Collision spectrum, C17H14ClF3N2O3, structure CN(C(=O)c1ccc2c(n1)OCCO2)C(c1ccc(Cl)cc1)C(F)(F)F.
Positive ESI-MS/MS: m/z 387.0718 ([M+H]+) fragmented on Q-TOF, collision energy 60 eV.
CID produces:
80.013,17% [C4H2NO+];136.040,100% [C7H6NO2+];143.006,18%;193.003,3% [C8H5ClF3+]
CCS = 184.9
